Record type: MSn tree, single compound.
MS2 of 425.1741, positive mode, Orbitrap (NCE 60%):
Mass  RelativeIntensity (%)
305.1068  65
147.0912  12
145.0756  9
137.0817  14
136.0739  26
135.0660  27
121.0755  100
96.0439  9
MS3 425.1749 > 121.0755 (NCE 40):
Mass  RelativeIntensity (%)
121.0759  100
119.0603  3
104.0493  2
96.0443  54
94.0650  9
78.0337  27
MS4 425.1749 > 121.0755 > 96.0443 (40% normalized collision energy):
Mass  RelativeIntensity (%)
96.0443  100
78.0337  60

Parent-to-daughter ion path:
C21H25N6O2S+ -(C14H16N4O2S)-> C7H9N2+
adduct: [M+H]+
formula: C21H24N6O2S
smiles: CCc1ccc(S(=O)(=O)c2cnc(N3CCN(c4ccccn4)CC3)nc2N)cc1
name: 5-(4-ETHYLBENZENESULFONYL)-2-[4-(PYRIDIN-2-YL)PIPERAZIN-1-YL]PYRIMIDIN-4-AMINE
